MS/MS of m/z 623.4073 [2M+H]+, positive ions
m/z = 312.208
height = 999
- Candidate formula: C19H25N3O
- Which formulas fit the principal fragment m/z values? 312.208 C19H26N3O+
- Which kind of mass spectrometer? Bruker timsTOF Pro 2
- Which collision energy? 20 eV
- CCS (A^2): 264.0
